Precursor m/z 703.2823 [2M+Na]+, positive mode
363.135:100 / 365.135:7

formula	C16H24N2O4S
precursor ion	C32H48N4NaO8S2+
fragments	363.135 C16H24N2NaO4S+
groups	sulfone; urea; benzene ring
smiles	CCOc1ccc(CN(C)C(=O)NCC2CCS(=O)(=O)C2)cc1
instrument	Bruker timsTOF Pro 2
collision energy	40 eV
ccs	259.9
